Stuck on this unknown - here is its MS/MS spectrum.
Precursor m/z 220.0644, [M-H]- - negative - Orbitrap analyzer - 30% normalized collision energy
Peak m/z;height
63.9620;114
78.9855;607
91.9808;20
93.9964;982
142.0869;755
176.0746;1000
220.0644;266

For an [M-H]- ion, the uncharged species has mass 220.0644 + 1.0073 = 221.0717 Da.
Candidates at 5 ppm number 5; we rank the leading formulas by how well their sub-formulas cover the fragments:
C8H15NO4S -2.3 ppm, 100%
C6H9F2N5O2 -3.4 ppm, 29%
C11H12ClN3 -1.4 ppm, 0%
C8H15NO4S accounts for m/z 93.9964 as CH4NO2S-, something the runner-up C6H9F2N5O2 cannot do.
Formula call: C8H15NO4S | -2.3 ppm | RDBE 2
Fragment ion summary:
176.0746 C7H14NO2S-, loss of carbon dioxide (CO2)
142.0869 C7H12NO2-, loss of CH2O2S
93.9964 CH4NO2S-, loss of C7H10O2
78.9855 CH3O2S-, loss of C7H11NO2
63.9620 O2S-, loss of C8H14NO2
Substructures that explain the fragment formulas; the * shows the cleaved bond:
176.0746 *CC1CCN(S(C)(=O)=O)CC1
142.0869 *N1CCC(CC(=O)O)CC1
93.9964 *N(*)S(C)(=O)=O
78.9855 *S(C)(=O)=O
Solution: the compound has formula C8H15NO4S and SMILES CS(=O)(=O)N1CCC(CC(=O)O)CC1.
